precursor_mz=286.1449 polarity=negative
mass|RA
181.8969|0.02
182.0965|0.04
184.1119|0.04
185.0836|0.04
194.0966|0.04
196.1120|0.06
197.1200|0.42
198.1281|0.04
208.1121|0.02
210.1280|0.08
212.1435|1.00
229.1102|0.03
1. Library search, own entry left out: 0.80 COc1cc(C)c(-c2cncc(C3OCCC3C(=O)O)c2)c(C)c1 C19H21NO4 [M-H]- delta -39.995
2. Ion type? [M-H]-
3. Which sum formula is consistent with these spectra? C17H21NO3
4. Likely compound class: Organoheterocyclic compounds > Indoles and derivatives > Indolyl carboxylic acids and derivatives
5. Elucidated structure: CCc1cccc2c3c([nH]c12)C(CC)(CC(=O)O)OCC3
6. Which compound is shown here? etodolac
7. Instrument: Orbitrap ID-X
8. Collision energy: NCE 60%
